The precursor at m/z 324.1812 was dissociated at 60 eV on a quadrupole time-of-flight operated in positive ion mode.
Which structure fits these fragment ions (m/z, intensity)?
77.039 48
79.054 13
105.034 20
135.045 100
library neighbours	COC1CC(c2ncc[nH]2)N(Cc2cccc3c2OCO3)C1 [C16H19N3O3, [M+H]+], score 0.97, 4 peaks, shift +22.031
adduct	[M+H]+
formula	C17H25NO5
smiles	CC1CN(CC(O)COCc2ccc3c(c2)OCO3)CC(C)O1
